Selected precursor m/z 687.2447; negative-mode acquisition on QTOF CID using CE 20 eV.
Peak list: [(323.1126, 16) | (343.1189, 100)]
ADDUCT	[2M-H]-
NEUTRAL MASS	344.1260
FORMULA	C15H16F4N4O
SMILES	Cc1nnc(C(NC(=O)c2cccc(C(F)(F)F)c2F)C(C)C)[nH]1
NAME	2-fluoro-N-[2-methyl-1-(5-methyl-4H-1,2,4-triazol-3-yl)propyl]-3-(trifluoromethyl)benzamide
